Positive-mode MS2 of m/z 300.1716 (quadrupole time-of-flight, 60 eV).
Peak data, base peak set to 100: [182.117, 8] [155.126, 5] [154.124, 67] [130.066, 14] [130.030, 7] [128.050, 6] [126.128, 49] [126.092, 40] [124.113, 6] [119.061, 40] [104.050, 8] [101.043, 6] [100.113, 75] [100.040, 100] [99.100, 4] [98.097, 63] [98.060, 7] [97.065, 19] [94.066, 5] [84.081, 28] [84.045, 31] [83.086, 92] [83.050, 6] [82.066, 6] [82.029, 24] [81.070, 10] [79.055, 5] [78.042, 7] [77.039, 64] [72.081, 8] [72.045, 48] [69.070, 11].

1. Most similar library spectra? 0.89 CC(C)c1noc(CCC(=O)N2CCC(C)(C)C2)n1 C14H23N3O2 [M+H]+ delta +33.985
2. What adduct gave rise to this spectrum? [M+H]+
3. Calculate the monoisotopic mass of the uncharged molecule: 299.1634
4. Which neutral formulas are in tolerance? C17H21N3O2 (+3.2 ppm), C11H23F2N3O4 (-4.5 ppm), C12H27FNO4P (-6.2 ppm), C14H25N3O2S (-8.1 ppm); 22 CHNOPSFCl formulas within 10 ppm
5. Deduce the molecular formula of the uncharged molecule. C17H21N3O2
6. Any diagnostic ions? 77.039 = phenyl
7. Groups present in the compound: amide; benzene ring; pyrrolidine
8. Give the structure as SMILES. CC1(C)CCN(C(=O)CCc2nc(-c3ccccc3)no2)C1
9. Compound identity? 1-(3,3-dimethylpyrrolidin-1-yl)-3-(3-phenyl-1,2,4-oxadiazol-5-yl)propan-1-one
